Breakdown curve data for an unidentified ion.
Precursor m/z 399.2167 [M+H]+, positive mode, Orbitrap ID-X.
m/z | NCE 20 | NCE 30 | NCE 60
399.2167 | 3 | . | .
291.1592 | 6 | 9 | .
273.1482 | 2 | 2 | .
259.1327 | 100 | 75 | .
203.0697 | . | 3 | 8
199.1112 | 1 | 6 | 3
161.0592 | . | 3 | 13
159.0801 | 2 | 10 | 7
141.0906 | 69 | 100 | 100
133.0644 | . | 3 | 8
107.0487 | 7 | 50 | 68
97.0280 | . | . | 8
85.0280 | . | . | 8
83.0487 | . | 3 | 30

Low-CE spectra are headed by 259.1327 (C16H19O3+); high-CE spectra are headed by 141.0906 (C8H13O2+).
fragments	259.1327 C16H19O3+; 161.0592 C10H9O2+; 159.0801 C11H11O+; 141.0906 C8H13O2+; 107.0487 C7H7O+; 83.0487 C5H7O+
formula	C24H30O5
smiles	COc1ccccc1C1C2=C(CC(C)(C)CC2=O)OC2(O)CC(C)(C)CC(=O)C12
name	4a-hydroxy-9-(2-methoxyphenyl)-3,3,6,6-tetramethyl-3,4,4a,5,6,7,9,9a-octahydro-1H-xanthene-1,8(2H)-dione
